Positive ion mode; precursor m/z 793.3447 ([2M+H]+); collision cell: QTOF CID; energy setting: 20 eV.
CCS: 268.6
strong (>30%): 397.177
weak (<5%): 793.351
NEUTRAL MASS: 396.1685
FORMULA: C22H24N2O5
